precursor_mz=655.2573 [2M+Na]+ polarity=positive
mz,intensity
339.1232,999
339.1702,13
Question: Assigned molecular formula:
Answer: C16H17FN4O2
Question: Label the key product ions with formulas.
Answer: 339.1232 C16H17FN4NaO2+
Question: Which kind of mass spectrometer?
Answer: Bruker timsTOF Pro 2
Question: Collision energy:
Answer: 20 eV
Question: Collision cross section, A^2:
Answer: 253.4
